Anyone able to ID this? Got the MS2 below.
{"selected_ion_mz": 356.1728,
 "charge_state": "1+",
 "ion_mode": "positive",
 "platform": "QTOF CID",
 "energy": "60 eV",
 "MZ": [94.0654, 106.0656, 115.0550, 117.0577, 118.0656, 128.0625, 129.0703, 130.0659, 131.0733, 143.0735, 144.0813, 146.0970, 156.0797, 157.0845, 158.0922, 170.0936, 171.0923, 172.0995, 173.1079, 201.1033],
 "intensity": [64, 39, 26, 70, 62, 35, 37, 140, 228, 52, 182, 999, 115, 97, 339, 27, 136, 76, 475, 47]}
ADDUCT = [M+H]+
FORMULA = C18H21N5O3
NAME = (3S,4R)-4-(4-{6-methyl-1',2',3',6'-tetrahydro-[3,4'-bipyridine]-1'-carbonyl}-1H-1,2,3-triazol-1-yl)oxolan-3-ol
SMILES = Cc1ccc(C2=CCN(C(=O)c3cn(C4COCC4O)nn3)CC2)cn1
